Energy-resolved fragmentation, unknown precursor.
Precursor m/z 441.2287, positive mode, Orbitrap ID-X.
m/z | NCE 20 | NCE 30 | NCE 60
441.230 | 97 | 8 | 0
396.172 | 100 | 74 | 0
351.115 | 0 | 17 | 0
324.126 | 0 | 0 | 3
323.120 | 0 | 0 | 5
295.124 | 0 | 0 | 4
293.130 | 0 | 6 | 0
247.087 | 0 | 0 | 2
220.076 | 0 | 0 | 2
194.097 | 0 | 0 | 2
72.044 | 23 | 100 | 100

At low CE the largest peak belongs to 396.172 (C25H22N3O2+); by high CE, 72.044 (C3H6NO+) is largest.
State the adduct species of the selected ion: [M+H]+. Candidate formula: C27H28N4O2. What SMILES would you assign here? c12cc(C(=O)N(C)C)ccc1c(C(=Nc1cccc(CN(C)C)c1)c1ccccc1)c(O)[nH]2.
